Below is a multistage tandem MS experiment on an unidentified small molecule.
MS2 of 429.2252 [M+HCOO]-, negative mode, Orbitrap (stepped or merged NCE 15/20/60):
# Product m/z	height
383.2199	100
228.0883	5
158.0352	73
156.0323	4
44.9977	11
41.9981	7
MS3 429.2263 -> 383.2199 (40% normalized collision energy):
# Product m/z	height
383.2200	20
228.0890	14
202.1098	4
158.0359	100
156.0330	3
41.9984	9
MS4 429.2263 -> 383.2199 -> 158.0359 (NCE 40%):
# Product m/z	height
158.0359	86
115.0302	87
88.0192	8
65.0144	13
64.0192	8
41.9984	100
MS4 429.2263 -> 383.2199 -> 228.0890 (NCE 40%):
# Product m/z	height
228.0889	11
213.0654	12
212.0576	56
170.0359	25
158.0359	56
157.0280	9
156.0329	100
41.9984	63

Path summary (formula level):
C21H29N6O4- -(CH2O2)-> C20H27N6O2- -(C9H17NO)-> C11H10N5O-
formula	C20H28N6O2
smiles	n1(-c2cccc(NC(=O)N3CCC(C4CCOCC4)C3)c2)cnc(N(C)C)n1
